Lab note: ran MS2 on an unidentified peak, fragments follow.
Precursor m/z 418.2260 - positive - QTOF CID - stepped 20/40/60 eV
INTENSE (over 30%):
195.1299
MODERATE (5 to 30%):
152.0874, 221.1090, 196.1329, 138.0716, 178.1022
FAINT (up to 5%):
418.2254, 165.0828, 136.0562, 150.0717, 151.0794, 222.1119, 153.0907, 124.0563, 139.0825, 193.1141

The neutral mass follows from [M+H]+ as 418.2260 - 1.0073 = 417.2187 Da.
Neutral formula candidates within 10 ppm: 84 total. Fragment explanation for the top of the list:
C18H29F2N5O4 -0.1 ppm, 100%
C20H35NO6S +0.5 ppm, 99%
C19H33FN3O4P -1.3 ppm, 99%
C21H28FN5O3 +2.6 ppm, 100%
C21H31N5O2S -2.7 ppm, 99%
C21H28FN5O3 and C18H29F2N5O4 explain the fragments about equally well. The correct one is C21H28FN5O3 (+2.6 ppm, RDBE 10).
Consistent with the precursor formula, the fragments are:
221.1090 C12H14FN2O+, loss of C9H15N3O2
195.1299 C11H16FN2+, loss of C10H13N3O3
178.1022 C11H13FN+, loss of C10H16N4O3
152.0874 C9H11FN+, loss of C12H18N4O3
138.0716 C8H9FN+, loss of C13H20N4O3
We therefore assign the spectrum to CC1CN(c2cccc(F)c2)CCN1C(=O)NCC1CCCC12NC(=O)N(C)C2=O, a compound of formula C21H28FN5O3.
